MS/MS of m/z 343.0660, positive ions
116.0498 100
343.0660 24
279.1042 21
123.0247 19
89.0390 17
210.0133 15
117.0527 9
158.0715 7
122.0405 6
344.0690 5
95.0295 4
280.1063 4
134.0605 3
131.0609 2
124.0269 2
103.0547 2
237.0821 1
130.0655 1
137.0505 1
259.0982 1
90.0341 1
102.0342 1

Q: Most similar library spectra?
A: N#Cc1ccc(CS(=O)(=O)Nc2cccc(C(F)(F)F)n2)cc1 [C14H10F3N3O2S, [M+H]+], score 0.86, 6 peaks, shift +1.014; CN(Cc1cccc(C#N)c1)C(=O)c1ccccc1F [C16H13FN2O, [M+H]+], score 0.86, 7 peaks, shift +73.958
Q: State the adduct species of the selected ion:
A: [M+H]+
Q: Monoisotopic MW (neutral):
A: 342.0587
Q: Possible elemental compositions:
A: C16H11FN4O2S (+0.1 ppm), C12H20Cl2N2O3S (+4.5 ppm), C23H12ClF (-7.1 ppm), C13H13Cl2FN6 (+7.1 ppm); 124 CHNOPSFCl formulas within 10 ppm
Q: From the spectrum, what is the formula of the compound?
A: C16H11FN4O2S
Q: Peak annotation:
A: 210.0133 C8H5FN3OS+; 116.0498 C8H6N+; 95.0295 C6H4F+; 89.0390 C7H5+
Q: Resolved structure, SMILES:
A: N#Cc1ccccc1CS(=O)(=O)c1nnc(-c2ccccc2F)[nH]1
Q: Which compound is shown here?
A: 2-({[5-(2-fluorophenyl)-4H-1,2,4-triazol-3-yl]sulfonyl}methyl)benzonitrile
Q: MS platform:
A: Bruker timsTOF Pro 2
Q: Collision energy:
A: 20/40/60 eV combined
Q: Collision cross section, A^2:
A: 172.8
